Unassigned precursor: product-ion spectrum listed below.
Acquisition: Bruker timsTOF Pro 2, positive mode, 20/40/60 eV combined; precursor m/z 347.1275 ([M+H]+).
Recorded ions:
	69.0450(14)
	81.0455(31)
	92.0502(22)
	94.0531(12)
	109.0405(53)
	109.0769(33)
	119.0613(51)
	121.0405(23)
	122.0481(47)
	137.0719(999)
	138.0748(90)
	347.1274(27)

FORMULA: C17H19ClN4O2
RDBE: 10
SMILES: N1(c2cccc(Cl)c2)CCC(NC(=O)c2cn[nH]c2C(C)C)C1=O
